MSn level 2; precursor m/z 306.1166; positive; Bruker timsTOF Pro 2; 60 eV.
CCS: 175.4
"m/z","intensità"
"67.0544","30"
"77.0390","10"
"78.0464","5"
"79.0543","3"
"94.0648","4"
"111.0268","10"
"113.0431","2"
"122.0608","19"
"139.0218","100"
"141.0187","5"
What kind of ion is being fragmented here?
[M+H]+
Identify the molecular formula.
C16H19NO3S
Major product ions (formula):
139.0218 C7H7OS+, 122.0608 C7H8NO+, 111.0268 C6H7S+, 77.0390 C6H5+
Fingerprint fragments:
77.0390 = phenyl
Note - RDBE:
8
Anyone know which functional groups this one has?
amide; methoxy; benzene ring; thiophene
Which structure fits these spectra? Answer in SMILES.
COc1cc(C)c(NC(=O)c2cc(C)c(C)s2)cc1OC
